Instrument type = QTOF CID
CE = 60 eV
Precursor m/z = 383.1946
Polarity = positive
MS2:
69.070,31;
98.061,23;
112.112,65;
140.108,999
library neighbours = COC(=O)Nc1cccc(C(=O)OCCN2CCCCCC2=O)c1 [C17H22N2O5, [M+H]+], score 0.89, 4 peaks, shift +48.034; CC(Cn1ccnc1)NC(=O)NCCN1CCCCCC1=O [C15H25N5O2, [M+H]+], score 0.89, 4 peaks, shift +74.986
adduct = [M+Na]+
neutral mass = 360.2049
candidate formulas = C20H34ClFS (0.0 ppm), C20H28N2O4 (+1.3 ppm), C11H27F3N8S (+6.2 ppm), C23H30ClF (+9.4 ppm); 40 CHNOPSFCl formulas within 10 ppm
formula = C20H28N2O4
fragments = 140.108 C8H14NO+; 112.112 C7H14N+; 69.070 C5H9+
rdbe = 8
smiles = CC(C)(C)C(=O)Nc1cccc(C(=O)OCCN2CCCCCC2=O)c1
